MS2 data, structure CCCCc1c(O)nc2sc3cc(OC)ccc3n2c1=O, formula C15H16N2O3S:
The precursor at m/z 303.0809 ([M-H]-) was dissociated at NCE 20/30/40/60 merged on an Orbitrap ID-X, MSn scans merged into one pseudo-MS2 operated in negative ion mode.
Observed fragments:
244.0673,"100" <C13H12N2OS->
259.0907,"48" <C14H15N2OS->
150.0019,"48"
174.9971,"34"
201.0127,"29" <C10H5N2OS->
174.0019,"24"
120.9992,"14"
90.0349,"13"
303.0798,"12" <C15H15N2O3S->
202.0206,"9" <C10H6N2OS->
176.0175,"8"
56.9803,"8"
